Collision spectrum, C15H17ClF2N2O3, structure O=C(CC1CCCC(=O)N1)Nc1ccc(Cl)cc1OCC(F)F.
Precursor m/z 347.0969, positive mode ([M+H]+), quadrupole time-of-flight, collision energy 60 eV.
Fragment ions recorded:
70.065 [25%] C4H8N+;
90.035 [2%];
98.060 [100%] C5H8NO+;
114.011 [4%];
126.011 [3%] C6H5ClN+;
142.005 [5%] C6H5ClNO+;
143.014 [26%]
